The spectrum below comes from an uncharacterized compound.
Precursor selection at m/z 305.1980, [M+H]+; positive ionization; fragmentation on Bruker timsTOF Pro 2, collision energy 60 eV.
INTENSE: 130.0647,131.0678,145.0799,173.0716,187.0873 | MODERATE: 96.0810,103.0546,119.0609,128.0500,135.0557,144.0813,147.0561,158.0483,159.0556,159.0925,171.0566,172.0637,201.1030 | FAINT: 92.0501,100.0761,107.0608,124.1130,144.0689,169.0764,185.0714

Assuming [M+H]+, what neutral mass results? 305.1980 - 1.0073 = 304.1907 Da.
Note: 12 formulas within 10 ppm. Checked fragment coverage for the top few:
C9H24N10S +0.4 ppm, 12%
C16H24N4O2 +2.6 ppm, 72%
C11H25ClN8 +5.4 ppm, 62%
C9H21FN10O +7.7 ppm, 70%
C11H22F2N8 -9.3 ppm, 13%
Fragment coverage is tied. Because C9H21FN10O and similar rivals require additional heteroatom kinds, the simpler C16H24N4O2 is chosen (+2.6 ppm; RDBE 7).
Major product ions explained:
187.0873 C11H11N2O+, loss of C5H14N2O
173.0716 C10H9N2O+, loss of C6H16N2O
172.0637 C10H8N2O+, loss of C6H17N2O
171.0566 C10H7N2O+, loss of C6H18N2O
158.0483 C9H6N2O+, loss of C7H19N2O
147.0561 C8H7N2O+, loss of C8H18N2O
135.0557 C7H7N2O+, loss of C9H18N2O
Substructures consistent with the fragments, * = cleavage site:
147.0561 *C(*)n1c(=O)[nH]c2ccccc21
135.0557 *n1c(=O)[nH]c2ccccc21
The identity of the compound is CC(O)(CN)CN1CCC(n2c(=O)[nH]c3ccccc32)CC1, formula C16H24N4O2.
